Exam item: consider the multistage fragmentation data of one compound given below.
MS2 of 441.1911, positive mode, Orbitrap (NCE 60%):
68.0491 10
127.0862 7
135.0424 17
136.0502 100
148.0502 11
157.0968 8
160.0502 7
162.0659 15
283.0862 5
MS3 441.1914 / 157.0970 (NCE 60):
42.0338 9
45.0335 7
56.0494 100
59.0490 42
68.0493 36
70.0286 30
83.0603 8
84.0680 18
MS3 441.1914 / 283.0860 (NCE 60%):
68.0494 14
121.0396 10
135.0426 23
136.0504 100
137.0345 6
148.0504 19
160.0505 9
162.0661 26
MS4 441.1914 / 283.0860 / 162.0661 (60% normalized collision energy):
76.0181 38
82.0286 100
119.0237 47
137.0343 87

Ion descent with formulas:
C18H29N6O5S+, minus C11H16N4O3S gives C7H13N2O2+
C18H29N6O5S+, minus C7H14N2O2 gives C11H15N4O3S+, minus C3H7NO2S gives C8H8N3O+
adduct: [M+H]+
formula: C18H28N6O5S
smiles: COCCN1CCN(C(=O)Nc2ccc(N3CCN(S(C)(=O)=O)CC3)nc2)CC1=O
